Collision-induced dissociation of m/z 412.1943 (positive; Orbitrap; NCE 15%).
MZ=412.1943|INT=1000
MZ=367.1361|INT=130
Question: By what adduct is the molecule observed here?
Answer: [M+H]+
Question: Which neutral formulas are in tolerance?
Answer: C22H23F2N5O (-0.1 ppm), C18H35Cl2N3OS (-1.9 ppm), C14H30FN7O2S2 (-3.9 ppm), C17H32ClFN3O3P (+4.0 ppm); 44 CHNOPSFCl formulas within 5 ppm
Question: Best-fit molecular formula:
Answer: C22H23F2N5O
Question: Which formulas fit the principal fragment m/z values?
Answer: 367.1361 C20H17F2N4O+
Question: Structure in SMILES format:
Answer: CN(C)C(=O)c1cccnc1N1CCC(c2ncc(-c3ccc(F)c(F)c3)[nH]2)CC1
